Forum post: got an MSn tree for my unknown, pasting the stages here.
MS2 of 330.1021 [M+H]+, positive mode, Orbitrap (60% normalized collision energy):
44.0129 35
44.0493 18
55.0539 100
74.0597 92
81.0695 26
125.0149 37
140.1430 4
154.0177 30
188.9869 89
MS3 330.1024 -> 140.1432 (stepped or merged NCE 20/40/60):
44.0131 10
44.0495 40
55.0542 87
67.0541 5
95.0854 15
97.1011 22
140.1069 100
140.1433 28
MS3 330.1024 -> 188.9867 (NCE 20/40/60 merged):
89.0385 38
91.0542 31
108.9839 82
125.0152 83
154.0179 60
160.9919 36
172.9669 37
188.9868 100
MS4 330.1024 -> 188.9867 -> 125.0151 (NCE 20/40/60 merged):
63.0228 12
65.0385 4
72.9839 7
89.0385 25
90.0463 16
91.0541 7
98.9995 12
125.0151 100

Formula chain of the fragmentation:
C16H22Cl2NO2+ -(C7H4Cl2O2)-> C9H18N+
C16H22Cl2NO2+ -(C8H15NO)-> C8H7Cl2O+ -(CHClO)-> C7H6Cl+
Question: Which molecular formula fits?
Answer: C16H21Cl2NO2
Question: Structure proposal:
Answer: CC(Oc1ccc(Cl)cc1Cl)C(=O)NC1CCCCCC1
